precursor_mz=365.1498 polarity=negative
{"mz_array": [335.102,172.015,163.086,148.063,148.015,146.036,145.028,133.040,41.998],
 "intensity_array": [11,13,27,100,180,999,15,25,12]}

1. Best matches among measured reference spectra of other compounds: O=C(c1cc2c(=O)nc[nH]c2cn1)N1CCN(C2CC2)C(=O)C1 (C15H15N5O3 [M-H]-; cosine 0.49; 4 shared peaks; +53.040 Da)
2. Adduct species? [M-H]-
3. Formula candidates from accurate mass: C11H20F2N8O4 (-1.3 ppm), C14H19FN8O3 (+1.8 ppm), C13H23F5N2O4 (-2.0 ppm), C21H22N2O4 (-2.4 ppm), C13H24ClFN6O3 (-3.2 ppm); 39 CHNOPSFCl formulas within 5 ppm
4. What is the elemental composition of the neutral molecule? C21H22N2O4
5. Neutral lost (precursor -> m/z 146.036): C12H15N2O2
6. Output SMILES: CCOc1ccc2oc(C)c(C(=O)Nc3ccc(N(C)C(C)=O)cc3)c2c1
7. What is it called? 5-ETHOXY-2-METHYL-N-[4-(N-METHYLACETAMIDO)PHENYL]-1-BENZOFURAN-3-CARBOXAMIDE
8. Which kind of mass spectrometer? Orbitrap ID-X
9. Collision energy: 60% (normalized)
